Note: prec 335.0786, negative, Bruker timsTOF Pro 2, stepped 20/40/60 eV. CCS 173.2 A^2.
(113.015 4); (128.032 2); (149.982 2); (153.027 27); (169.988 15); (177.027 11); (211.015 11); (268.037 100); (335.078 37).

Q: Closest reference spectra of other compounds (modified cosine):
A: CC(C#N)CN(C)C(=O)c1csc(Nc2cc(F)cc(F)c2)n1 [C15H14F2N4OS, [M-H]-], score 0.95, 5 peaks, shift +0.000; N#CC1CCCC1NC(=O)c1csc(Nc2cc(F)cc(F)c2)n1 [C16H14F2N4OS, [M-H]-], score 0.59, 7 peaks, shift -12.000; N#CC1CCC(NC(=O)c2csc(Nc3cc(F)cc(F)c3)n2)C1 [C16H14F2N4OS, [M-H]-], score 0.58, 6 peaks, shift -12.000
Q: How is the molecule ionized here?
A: [M-H]-
Q: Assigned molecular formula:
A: C15H14F2N4OS
Q: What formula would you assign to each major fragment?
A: 268.037 C11H8F2N3OS-, 211.015 C9H5F2N2S-
Q: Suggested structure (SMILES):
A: CC(CC#N)N(C)C(=O)c1csc(Nc2cc(F)cc(F)c2)n1
